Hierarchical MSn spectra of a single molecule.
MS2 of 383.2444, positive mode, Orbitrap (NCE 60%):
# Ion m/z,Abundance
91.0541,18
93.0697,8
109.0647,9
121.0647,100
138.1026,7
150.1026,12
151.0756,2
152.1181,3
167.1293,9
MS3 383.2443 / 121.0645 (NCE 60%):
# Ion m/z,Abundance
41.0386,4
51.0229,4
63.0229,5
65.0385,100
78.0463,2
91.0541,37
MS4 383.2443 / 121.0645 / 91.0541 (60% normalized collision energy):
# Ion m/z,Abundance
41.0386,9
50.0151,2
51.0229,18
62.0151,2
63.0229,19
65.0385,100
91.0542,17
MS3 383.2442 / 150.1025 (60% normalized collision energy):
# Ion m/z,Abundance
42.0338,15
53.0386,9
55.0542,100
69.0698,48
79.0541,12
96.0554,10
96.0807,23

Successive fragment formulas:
C22H31N4O2+, minus C14H22N4O gives C8H9O+, minus CH2O gives C7H7+
C22H31N4O2+, minus C14H19NO2 gives C8H12N3+
ADDUCT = [M+H]+
FORMULA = C22H30N4O2
SMILES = COc1ccccc1C1(C(=O)NCc2nnc3n2CCCCC3)CCCCC1
